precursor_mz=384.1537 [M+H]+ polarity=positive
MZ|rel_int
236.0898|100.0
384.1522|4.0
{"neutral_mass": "383.1457", "formula": "C18H20F3N3O3", "smiles": "COc1ccc(-c2noc(CCC(=O)N3CCCC(C(F)(F)F)C3)n2)cc1", "instrument": "Bruker timsTOF Pro 2", "collision_energy": "20 eV", "ccs": "187.2"}
